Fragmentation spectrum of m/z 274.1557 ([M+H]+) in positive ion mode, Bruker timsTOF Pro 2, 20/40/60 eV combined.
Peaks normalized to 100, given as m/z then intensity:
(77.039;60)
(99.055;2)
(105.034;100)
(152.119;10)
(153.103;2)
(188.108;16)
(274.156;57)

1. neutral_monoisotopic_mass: 273.1477
2. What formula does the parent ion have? C15H20N3O2+
3. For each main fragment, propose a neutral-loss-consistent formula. 188.108 C12H14NO+, 152.119 C8H14N3+, 105.034 C7H5O+, 77.039 C6H5+
4. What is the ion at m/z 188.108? C12H14NO+
5. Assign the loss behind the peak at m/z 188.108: C3H6N2O
6. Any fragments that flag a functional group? 105.034 = benzoyl, 77.039 = phenyl
7. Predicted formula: C15H19N3O2
8. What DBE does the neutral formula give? 8
9. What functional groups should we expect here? amide; urea; benzene ring; piperidine
10. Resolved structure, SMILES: O=C(c1ccccc1)N1CCCC(N2CCNC2=O)C1
